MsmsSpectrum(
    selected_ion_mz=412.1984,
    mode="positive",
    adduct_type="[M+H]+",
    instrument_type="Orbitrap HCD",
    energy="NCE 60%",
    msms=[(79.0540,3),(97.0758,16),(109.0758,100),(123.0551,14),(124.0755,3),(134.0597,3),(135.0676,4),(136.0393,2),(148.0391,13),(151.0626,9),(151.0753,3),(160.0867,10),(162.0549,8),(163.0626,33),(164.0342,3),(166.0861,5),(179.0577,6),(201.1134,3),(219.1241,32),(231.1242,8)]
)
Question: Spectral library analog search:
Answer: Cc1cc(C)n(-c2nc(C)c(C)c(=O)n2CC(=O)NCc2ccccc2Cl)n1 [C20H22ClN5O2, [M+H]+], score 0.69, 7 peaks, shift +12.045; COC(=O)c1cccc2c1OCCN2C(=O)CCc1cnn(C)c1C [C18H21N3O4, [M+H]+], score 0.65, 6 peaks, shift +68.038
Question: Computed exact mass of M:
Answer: 411.1907
Question: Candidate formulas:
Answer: C13H27ClFN9O3 (+0.4 ppm), C21H25N5O4 (+1.1 ppm), C18H29ClF3N3O2 (+2.6 ppm), C13H29N7O6S (+2.7 ppm), C23H32Cl2FN (+3.7 ppm); 49 CHNOPSFCl formulas within 5 ppm
Question: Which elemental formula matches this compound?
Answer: C21H25N5O4
Question: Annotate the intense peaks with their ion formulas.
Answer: 219.1241 C11H15N4O+, 163.0626 C9H9NO2+, 109.0758 C6H9N2+
Question: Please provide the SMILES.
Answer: c1c(OC)ccc(NC(=O)Cn2c(-n3nc(C)cc3C)nc(C)c(C)c2=O)c1OC
